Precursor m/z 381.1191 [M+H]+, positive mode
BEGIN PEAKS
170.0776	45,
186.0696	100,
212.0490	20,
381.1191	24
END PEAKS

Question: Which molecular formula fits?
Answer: C17H18F2N4O2S
Question: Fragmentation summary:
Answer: 212.0490 C8H10N3O2S+; 186.0696 C7H12N3OS+; 170.0776 C9H10F2N+
Question: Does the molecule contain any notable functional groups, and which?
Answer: urea; benzene ring; aryl fluoride
Question: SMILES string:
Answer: n1nc(NC(=O)NC2CC2c2c(F)cccc2F)sc1C1CCOCC1
Question: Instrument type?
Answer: Orbitrap ID-X
Question: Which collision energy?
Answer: NCE 20
